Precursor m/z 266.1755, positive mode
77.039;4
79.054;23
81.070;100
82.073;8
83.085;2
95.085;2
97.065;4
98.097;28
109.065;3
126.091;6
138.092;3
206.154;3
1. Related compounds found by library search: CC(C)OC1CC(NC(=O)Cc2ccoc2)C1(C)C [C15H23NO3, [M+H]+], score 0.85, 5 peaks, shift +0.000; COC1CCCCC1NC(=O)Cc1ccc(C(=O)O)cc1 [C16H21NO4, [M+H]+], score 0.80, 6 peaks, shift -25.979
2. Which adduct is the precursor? [M+H]+
3. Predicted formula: C15H23NO3
4. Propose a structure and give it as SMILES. COC(=O)C1(CNC(=O)C2CC=CCC2)CCCC1
5. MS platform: Bruker timsTOF Pro 2
6. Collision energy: 40 eV
7. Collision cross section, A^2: 161.4
